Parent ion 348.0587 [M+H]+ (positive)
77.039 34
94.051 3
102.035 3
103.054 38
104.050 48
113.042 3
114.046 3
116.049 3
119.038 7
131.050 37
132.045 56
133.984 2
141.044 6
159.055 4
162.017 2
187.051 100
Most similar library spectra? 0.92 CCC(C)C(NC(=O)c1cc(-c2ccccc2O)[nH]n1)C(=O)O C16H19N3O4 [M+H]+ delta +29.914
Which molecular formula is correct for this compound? C14H13N5O2S2
Interpreted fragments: 187.051 C10H7N2O2+; 159.055 C9H7N2O+; 77.039 C6H5+
Structure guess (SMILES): CCSc1nnc(NC(=O)c2cc(-c3ccccc3O)n[nH]2)s1
Instrument: Bruker timsTOF Pro 2
Which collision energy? 60 eV
CCS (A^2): 182.2
